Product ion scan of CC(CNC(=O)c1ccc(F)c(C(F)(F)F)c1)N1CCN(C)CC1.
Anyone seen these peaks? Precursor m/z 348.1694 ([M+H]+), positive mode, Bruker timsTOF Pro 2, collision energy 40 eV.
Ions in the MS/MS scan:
TALL: 191.0126 [C8H3F4O+]
MEDIUM: 101.1076 [C5H13N2+] 248.0703 [C11H10F4NO+]
SHORT: 163.0164 [C7H3F4+]
CCS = 179.0
